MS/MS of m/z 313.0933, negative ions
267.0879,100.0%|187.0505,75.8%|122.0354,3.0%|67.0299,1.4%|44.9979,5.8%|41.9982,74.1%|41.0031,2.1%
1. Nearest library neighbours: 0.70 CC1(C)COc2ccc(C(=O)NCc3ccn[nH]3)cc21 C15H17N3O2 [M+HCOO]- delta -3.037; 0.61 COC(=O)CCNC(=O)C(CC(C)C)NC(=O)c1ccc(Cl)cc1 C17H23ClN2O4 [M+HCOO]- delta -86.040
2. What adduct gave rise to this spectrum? [M+HCOO]-
3. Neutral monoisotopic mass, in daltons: 268.0960
4. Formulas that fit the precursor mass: C13H16O6 (+1.5 ppm), C14H20OS2 (-1.7 ppm), C10H17FO7 (-2.7 ppm), C14H12N4O2 (-3.5 ppm); 11 CHNOPSFCl formulas within 5 ppm
5. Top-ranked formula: C14H12N4O2
6. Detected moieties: amide, benzene ring, imidazole
7. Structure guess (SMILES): O=C(NCc1cnc[nH]1)c1cc(-c2ccccc2)no1
8. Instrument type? Orbitrap ID-X
9. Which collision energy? NCE 15/20/60 merged
